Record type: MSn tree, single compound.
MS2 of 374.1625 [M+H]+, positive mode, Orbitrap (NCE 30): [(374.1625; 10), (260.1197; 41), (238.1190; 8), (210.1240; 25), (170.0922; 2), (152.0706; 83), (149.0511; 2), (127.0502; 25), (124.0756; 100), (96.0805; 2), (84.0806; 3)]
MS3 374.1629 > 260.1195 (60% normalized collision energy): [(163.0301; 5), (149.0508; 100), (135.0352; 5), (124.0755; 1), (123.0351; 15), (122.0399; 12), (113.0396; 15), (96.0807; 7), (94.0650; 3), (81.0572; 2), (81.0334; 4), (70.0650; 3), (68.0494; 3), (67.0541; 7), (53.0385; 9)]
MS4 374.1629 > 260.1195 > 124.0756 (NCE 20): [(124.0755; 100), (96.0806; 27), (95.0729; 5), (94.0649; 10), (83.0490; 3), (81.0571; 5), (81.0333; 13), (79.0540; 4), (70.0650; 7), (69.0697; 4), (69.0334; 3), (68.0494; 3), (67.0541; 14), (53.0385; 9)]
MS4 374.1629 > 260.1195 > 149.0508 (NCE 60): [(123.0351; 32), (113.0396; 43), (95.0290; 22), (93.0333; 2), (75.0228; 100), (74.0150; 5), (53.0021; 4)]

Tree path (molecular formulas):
C18H21FN5O3+ -(C4H6N2O2)-> C14H15FN3O+ -(C7H5FN2)-> C7H10NO+
C18H21FN5O3+ -(C4H6N2O2)-> C14H15FN3O+ -(C6H9NO)-> C8H6FN2+
Formula: C18H20FN5O3
Smiles: O=C(CN1CCCC(c2nc(-c3ccc(F)cc3)no2)C1)N1CCNC1=O
